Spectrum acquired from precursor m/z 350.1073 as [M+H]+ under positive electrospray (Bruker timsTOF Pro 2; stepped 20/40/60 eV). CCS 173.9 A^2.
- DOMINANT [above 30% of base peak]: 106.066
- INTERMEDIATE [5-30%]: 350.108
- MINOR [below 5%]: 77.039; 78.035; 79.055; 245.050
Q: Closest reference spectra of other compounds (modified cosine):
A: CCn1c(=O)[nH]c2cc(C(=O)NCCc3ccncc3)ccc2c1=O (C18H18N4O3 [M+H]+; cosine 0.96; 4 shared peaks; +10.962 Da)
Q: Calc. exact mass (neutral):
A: 349.0997
Q: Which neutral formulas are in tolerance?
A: C18H15N5OS (+0.8 ppm), C10H14ClF2N9O (+6.4 ppm), C20H13F2N3O (-7.6 ppm), C11H20N5O4PS (+7.6 ppm), C22H17ClFN (-9.5 ppm); 84 CHNOPSFCl formulas within 10 ppm
Q: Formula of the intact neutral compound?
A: C18H15N5OS
Q: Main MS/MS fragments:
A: 106.066 C7H8N+, 78.035 C5H4N+
Q: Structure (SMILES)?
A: O=c1[nH]c(SCCc2cccnc2)nc2c1cnn2-c1ccccc1
